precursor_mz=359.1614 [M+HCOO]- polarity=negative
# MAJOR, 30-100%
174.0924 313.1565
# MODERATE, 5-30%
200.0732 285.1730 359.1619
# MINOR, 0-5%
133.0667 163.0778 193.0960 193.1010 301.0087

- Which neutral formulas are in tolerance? C18H22N2O3 (+0.5 ppm), C15H26ClF3O (+2.4 ppm), C15H23FN2O4 (-3.1 ppm), C13H22F4N2O2 (+4.6 ppm), C12H27ClN2O5 (+7.5 ppm); 36 CHNOPSFCl formulas within 10 ppm
- Which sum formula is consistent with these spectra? C18H22N2O3
- Structure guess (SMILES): Cc1c(C(C)NC(=O)NC2C=CC(CO)C2)oc2ccccc12
- MS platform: Bruker timsTOF Pro 2
- CE: 20 eV
- CCS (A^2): 190.8
